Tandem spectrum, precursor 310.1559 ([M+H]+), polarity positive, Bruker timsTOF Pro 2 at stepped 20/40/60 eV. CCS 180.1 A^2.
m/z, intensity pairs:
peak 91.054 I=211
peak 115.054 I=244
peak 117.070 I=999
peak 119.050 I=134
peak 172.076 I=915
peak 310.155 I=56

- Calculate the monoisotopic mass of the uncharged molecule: 309.1477
- Formula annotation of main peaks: 172.076 C11H10NO+; 91.054 C7H7+
- So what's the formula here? C18H19N3O2
- Functional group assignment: alcohol; benzene ring; pyrazole
- Candidate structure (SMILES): Cc1ccc(-c2cnc(Cn3ncc4c3CC(O)CC4)o2)cc1
- What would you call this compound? 1-{[5-(4-methylphenyl)-1,3-oxazol-2-yl]methyl}-4,5,6,7-tetrahydro-1H-indazol-6-ol
